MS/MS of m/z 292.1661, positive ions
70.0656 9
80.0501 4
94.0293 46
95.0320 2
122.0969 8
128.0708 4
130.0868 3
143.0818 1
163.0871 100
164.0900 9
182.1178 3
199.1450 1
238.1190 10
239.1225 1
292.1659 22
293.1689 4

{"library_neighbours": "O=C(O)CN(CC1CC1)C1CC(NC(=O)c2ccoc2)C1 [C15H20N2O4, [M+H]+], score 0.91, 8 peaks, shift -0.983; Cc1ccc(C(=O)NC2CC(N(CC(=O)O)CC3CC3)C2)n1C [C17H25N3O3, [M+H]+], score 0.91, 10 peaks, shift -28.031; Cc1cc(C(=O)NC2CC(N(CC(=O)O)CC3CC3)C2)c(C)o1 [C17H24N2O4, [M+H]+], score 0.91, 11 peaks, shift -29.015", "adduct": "[M+H]+", "neutral_mass": "291.1583", "formula": "C15H21N3O3", "fragments": "238.1190 C11H16N3O3+; 163.0871 C9H11N2O+; 94.0293 C5H4NO+", "smiles": "O=C(NC1CC(N(CC(=O)O)CC2CC2)C1)c1ccc[nH]1", "instrument": "Bruker timsTOF Pro 2", "collision_energy": "20 eV", "ccs": "174.2"}
